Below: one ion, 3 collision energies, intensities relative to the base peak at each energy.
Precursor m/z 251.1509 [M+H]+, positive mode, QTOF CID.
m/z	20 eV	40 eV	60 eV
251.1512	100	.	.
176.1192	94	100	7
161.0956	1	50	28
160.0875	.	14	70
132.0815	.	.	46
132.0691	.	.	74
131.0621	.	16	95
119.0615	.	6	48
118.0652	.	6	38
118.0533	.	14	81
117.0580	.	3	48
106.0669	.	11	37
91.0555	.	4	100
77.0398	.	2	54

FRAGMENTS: 176.1192 C10H14N3+; 160.0875 C9H10N3+; 132.0691 C8H8N2+; 131.0621 C8H7N2+; 119.0615 C7H7N2+; 118.0652 C8H8N+; 118.0533 C7H6N2+; 117.0580 C8H7N+
FORMULA: C12H18N4O2
SMILES: CN(C)c1ccc(C2CCCN2C(=O)CO)nn1
